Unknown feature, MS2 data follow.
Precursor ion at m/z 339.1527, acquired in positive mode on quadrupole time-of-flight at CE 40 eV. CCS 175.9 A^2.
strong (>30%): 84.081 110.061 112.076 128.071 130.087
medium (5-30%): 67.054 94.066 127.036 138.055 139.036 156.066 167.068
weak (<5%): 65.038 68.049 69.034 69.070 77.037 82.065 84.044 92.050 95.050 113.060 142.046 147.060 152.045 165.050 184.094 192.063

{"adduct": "[M+H]+", "formula": "C17H20F2N2O3", "groups": "carboxylic acid, urea, benzene ring, piperidine, aryl fluoride", "smiles": "O=C(O)C1CCN(C(=O)NCC2(c3ccc(F)cc3F)CC2)CC1"}
